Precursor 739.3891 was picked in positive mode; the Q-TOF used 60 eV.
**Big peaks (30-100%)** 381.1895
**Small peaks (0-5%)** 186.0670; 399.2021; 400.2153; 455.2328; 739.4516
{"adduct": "[2M+Na]+", "formula": "C19H26N4O3", "precursor_ion": "C38H52N8NaO6+", "rdbe": "9", "name": "5-amino-6-({spiro[adamantane-2,4'-piperidin]-1'-yl}carbonyl)-1,2,3,4-tetrahydropyrimidine-2,4-dione", "smiles": "Nc1c(C(=O)N2CCC3(CC2)C2CC4CC(C2)CC3C4)[nH]c(=O)[nH]c1=O"}
